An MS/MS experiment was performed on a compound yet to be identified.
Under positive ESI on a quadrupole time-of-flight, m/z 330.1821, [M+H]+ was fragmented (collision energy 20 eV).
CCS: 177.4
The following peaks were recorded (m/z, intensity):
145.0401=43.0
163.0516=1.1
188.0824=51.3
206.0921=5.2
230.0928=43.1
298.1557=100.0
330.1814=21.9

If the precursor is [M+H]+, then M = 330.1821 - 1.0073 = 329.1748 Da.
Candidates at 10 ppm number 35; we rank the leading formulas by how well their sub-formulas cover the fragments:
C16H28NO4P -2.3 ppm, 100%
C18H23N3O3 +2.7 ppm, 100%
C14H27F3NO2P +5.1 ppm, 100%
Tie-break: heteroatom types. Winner C18H23N3O3 (+2.7 ppm, RDBE 9); runner-up C16H28NO4P needs more element kinds.
The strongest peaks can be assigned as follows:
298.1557 C17H20N3O2+, loss of methanol (CH4O)
230.0928 C12H12N3O2+, loss of C6H12O
206.0921 C10H12N3O2+, loss of C8H12O
188.0824 C10H10N3O+, loss of C8H14O2
145.0401 C8H5N2O+, loss of C10H19NO2
Annotation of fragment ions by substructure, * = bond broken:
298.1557 *C1CCCC1C1COCCN1C(=O)c1cccc2[nH]cnc12
230.0928 *C1COCCN1C(=O)c1cccc2[nH]cnc12
206.0921 *OCCN(*)C(=O)c1cccc2[nH]cnc12
188.0824 *CCN(*)C(=O)c1cccc2[nH]cnc12
Spectrum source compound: COC1CCCC1C1COCCN1C(=O)c1cccc2[nH]cnc12, C18H23N3O3.
